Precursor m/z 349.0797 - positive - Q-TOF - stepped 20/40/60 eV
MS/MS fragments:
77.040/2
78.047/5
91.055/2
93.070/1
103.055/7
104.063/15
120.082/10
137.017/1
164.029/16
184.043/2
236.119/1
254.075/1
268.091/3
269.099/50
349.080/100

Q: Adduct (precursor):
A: [M+H]+
Q: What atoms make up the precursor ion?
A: C15H17N4O2S2+
Q: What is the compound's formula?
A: C15H16N4O2S2
Q: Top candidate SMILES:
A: CN(Cc1cccc(CS(N)(=O)=O)c1)c1ncnc2ccsc12
